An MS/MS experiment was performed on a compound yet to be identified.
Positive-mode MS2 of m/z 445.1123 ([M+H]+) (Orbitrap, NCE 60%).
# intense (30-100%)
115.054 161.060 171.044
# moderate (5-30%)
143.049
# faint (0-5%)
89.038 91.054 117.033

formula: C23H19ClF2N2O3
smiles: O=C(Nc1ccc(Cl)cc1)C1CN(C(=O)c2cccc(-c3ccco3)c2)CC(F)(F)C1
